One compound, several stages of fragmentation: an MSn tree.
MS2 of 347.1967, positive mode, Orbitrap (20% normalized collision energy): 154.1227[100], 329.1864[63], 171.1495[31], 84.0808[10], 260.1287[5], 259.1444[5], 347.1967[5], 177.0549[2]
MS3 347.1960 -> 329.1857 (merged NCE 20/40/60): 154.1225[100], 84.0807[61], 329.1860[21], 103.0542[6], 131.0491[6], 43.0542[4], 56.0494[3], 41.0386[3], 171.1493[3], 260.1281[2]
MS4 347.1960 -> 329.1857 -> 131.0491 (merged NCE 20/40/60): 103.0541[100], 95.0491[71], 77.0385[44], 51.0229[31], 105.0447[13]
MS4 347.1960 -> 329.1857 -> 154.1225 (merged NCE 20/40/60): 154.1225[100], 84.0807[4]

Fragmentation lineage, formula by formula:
C19H27N2O4+ -(H2O)-> C19H25N2O3+ -(C10H18N2O2)-> C9H7O+
C19H27N2O4+ -(H2O)-> C19H25N2O3+ -(C10H9NO2)-> C9H16NO+
ADDUCT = [M+H]+
FORMULA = C19H26N2O4
SMILES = OC(=O)c1ccccc1CCC(=O)N1CCCC(NC(=O)C(C)C)C1
